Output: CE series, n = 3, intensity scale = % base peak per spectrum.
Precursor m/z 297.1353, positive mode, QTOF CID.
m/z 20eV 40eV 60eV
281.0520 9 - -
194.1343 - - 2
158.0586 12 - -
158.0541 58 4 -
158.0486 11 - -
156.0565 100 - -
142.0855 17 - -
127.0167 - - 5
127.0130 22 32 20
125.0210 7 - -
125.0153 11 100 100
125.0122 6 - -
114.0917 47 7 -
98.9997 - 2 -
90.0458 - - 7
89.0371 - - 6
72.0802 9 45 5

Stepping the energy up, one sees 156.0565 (C8H11ClN+) lose its lead to 125.0153 (C7H6Cl+).
{"adduct": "[M+H]+", "formula": "C15H21ClN2O2", "smiles": "CC(=O)NC(C(=O)N(C)Cc1cccc(Cl)c1)C(C)C"}
